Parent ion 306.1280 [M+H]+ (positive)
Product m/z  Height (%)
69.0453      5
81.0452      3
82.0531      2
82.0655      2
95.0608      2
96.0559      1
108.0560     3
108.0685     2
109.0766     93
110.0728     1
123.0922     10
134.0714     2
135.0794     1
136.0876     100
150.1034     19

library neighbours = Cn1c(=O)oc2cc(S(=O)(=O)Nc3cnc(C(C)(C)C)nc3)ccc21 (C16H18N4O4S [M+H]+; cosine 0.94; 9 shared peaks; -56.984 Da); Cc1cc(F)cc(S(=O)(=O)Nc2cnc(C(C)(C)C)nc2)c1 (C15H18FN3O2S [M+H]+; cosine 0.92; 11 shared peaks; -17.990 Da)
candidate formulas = C15H19N3O2S (+3.0 ppm), C12H23N3O2S2 (-8.0 ppm), C10H17F2N7S (-8.8 ppm); 41 CHNOPSFCl formulas within 10 ppm
formula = C15H19N3O2S
smiles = Cc1cccc(S(=O)(=O)Nc2cnc(C(C)(C)C)nc2)c1
instrument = Bruker timsTOF Pro 2
collision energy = 60 eV
